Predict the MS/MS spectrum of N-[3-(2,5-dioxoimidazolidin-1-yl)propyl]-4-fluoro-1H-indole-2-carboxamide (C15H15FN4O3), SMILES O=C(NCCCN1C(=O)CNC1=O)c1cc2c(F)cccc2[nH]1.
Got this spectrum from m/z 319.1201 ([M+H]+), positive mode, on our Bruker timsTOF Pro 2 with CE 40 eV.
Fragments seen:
85.040 4 C3H5N2O+
107.030 12
113.035 10 C4H5N2O2+
113.071 5 C5H9N2O+
134.041 28 C8H5FN+
136.056 6 C8H7FN+
141.067 46
158.093 5 C6H12N3O2+
162.036 100 C9H5FNO+
